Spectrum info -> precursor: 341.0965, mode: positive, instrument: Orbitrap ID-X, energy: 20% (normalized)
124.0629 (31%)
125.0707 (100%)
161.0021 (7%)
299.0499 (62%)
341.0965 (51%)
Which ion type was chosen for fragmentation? [M+H]+. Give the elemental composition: C15H17FN2O4S. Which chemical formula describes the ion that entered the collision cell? C15H18FN2O4S+. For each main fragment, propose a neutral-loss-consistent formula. 299.0499 C12H12FN2O4S+; 125.0707 C6H9N2O+; 124.0629 C6H8N2O+. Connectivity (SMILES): COc1ncccc1NS(=O)(=O)c1cc(F)ccc1OC(C)C.
